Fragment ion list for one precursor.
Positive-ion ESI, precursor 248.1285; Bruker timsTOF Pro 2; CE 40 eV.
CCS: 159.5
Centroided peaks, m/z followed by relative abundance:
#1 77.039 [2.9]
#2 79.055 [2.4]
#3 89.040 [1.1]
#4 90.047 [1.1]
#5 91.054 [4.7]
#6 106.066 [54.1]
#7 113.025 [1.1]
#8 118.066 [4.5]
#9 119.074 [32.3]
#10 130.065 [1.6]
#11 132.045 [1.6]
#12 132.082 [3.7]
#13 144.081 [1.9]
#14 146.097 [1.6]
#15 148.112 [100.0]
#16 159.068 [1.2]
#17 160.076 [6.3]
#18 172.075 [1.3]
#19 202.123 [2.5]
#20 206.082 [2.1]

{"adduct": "[M+H]+", "formula": "C14H17NO3", "smiles": "CCCc1ccc(N2CC(C(=O)O)CC2=O)cc1"}
